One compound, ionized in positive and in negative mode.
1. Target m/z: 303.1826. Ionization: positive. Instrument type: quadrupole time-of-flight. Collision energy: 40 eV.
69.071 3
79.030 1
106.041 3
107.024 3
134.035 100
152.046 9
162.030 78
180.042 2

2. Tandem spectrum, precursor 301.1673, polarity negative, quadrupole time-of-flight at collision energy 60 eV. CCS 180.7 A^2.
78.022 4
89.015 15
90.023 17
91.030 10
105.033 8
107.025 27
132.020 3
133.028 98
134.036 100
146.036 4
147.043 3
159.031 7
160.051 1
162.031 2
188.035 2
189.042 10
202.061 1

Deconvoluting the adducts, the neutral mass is 302.1753 from 303.1826 as [M+H]+; 302.1746 from 301.1673 as [M-H]-.
1. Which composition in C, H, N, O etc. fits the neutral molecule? C16H22N4O2
2. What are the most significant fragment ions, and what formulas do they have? from the [M-H]- precursor, 189.042 C8H5N4O2-, 159.031 C7H3N4O-, 146.036 C7H4N3O-, 134.036 C6H4N3O-, 105.033 C7H5O-
3. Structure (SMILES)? CC(C)C1CN(C(=O)c2ccc3[nH]c(=O)[nH]c3n2)C1C(C)C
